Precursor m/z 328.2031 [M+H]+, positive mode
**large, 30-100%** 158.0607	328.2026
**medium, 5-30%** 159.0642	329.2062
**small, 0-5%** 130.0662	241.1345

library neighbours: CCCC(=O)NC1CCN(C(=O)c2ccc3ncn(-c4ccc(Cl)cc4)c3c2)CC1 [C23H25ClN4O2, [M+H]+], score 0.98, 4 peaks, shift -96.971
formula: C19H25N3O2
fragments: 158.0607 C10H8NO+
rdbe: 9
smiles: c1cn(C)c2cccc(C(=O)N3CCC(N4CCOCC4)C3C)c12
instrument: Bruker timsTOF Pro 2
collision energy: 20 eV
ccs: 178.6
